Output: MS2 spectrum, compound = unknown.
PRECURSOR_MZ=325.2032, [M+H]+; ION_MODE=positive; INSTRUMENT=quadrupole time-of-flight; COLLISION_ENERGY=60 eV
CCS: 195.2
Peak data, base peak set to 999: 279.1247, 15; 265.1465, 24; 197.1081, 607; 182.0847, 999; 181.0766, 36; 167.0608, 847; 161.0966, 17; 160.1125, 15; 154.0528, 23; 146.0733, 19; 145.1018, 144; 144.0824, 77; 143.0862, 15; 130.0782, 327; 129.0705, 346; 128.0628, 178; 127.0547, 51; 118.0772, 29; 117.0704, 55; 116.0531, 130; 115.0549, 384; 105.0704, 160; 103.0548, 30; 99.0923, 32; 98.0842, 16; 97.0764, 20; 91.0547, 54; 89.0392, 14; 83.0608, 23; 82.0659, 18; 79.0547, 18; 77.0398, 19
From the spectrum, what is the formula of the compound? C19H24N4O
Report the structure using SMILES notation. CN1CCN(c2oc(-c3ccc(C(C)(C)C)cc3)nc2C#N)CC1
Name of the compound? 2-(4-tert-butylphenyl)-5-(4-methylpiperazin-1-yl)-1,3-oxazole-4-carbonitrile
